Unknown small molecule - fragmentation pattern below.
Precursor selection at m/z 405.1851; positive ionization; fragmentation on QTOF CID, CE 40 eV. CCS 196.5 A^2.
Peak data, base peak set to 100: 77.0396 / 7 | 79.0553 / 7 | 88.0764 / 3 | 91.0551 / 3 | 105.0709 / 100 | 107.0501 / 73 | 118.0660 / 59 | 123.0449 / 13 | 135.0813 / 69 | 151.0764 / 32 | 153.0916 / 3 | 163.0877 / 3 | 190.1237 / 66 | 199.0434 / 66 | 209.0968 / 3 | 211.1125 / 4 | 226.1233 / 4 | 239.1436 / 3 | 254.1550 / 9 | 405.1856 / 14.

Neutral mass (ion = [M+H]+): 405.1851 - 1.0073 = 404.1778 Da.
124 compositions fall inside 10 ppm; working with C21H28N2O4S (+2.1 ppm; RDBE 9).
Key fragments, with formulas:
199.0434 C9H11O3S+, loss of C12H18N2O
190.1237 C12H16NO+, loss of C9H13NO3S
135.0813 C9H11O+, loss of C12H18N2O3S
118.0660 C8H8N+, loss of C13H21NO4S
107.0501 C7H7O+, loss of C14H22N2O3S
105.0709 C8H9+, loss of C13H20N2O4S
79.0553 C6H7+, loss of C15H22N2O4S
Solution: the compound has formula C21H28N2O4S and SMILES CCOc1ccc(S(=O)(=O)NCc2ccccc2CN2CCC(O)C2)c(C)c1.
